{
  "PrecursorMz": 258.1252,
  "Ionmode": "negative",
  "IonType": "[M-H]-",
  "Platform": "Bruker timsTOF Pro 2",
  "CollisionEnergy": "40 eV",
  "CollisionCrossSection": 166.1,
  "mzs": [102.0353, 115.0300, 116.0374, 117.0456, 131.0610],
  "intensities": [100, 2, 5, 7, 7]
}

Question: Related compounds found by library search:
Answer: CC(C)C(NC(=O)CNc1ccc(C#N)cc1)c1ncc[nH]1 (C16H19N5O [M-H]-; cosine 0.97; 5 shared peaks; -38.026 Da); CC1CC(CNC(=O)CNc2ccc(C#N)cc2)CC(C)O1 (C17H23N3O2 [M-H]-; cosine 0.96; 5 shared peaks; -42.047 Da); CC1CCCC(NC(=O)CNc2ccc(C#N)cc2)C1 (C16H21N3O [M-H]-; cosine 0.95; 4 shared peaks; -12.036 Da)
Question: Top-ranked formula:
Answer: C14H17N3O2
Question: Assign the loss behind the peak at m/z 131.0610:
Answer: C6H9NO2
Question: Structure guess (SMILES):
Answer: N#Cc1ccc(NCC(=O)NC2CCOCC2)cc1
